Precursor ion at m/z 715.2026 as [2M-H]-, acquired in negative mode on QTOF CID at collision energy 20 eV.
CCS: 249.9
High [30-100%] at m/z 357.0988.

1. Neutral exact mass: 358.1053
2. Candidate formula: C15H14F4N4O2
